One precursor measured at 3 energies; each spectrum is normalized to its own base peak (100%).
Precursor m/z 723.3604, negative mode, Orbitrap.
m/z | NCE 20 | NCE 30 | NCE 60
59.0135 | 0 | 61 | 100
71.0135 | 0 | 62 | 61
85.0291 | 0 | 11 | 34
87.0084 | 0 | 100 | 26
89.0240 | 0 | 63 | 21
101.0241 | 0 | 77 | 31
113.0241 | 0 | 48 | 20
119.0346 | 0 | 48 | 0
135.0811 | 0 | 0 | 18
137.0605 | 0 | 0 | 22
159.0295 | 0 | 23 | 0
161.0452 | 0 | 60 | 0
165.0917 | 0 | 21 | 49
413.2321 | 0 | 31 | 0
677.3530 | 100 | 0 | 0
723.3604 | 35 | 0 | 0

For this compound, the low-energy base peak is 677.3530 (C36H53O12-) and the high-energy base peak is 59.0135 (C2H3O2-).
1. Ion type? [M+HCOO]-
2. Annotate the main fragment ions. 677.3530 C36H53O12-, 413.2321 C25H33O5-, 165.0917 C10H13O2-, 161.0452 C6H9O5-, 159.0295 C6H7O5-, 137.0605 C8H9O2-, 135.0811 C9H11O-, 119.0346 C4H7O4-
3. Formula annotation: C36H54O12
4. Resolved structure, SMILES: CC(C)(O)C=CC(=O)C(C)(O)C1C(O)CC2(C)C3CC=C4C(CC(OC5OC(CO)C(O)C(O)C5O)C(=O)C4(C)C)C3(C)C(=O)CC12C
5. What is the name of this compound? arvenin III
